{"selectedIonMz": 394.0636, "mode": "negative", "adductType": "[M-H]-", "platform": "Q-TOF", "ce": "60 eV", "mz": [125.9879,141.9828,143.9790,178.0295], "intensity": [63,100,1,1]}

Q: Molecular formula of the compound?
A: C17H18ClN3O4S
Q: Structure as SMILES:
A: CCNC(=O)N1CCc2ccc(NS(=O)(=O)c3cccc(Cl)c3O)cc21
Q: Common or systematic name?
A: 6-(3-chloro-2-hydroxybenzenesulfonamido)-N-ethyl-2,3-dihydro-1H-indole-1-carboxamide
